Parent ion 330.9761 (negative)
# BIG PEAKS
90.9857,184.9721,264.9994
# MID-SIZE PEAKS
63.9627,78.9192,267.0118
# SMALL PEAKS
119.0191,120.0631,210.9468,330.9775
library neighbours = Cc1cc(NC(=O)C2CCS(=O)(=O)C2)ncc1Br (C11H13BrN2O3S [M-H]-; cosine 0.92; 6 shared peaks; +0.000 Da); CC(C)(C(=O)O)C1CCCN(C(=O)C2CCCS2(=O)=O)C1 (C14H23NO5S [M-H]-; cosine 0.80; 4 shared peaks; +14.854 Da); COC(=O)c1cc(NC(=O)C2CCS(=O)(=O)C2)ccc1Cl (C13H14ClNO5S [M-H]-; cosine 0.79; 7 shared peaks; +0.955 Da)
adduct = [M-H]-
formula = C11H13BrN2O3S
precursor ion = C11H12BrN2O3S-
diagnostic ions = 78.9192 = bromide
smiles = Cc1nc(NC(=O)C2CCS(=O)(=O)C2)ccc1Br
name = N-(5-bromo-6-methylpyridin-2-yl)-1,1-dioxo-1lambda6-thiolane-3-carboxamide
instrument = Bruker timsTOF Pro 2
collision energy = 40 eV
ccs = 168.0
